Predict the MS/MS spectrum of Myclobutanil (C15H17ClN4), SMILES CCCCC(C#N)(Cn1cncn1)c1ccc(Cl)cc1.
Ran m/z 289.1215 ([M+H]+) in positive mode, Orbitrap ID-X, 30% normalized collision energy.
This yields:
#	Ion m/z	Relative
1	70.040	100
2	125.015	13
3	151.031	4
4	220.089	2
5	289.122	3
